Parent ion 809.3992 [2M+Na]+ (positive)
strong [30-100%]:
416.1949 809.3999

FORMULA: C23H27N3O3
INSTRUMENT: Bruker timsTOF Pro 2
COLLISION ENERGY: 20 eV
CCS: 282.8
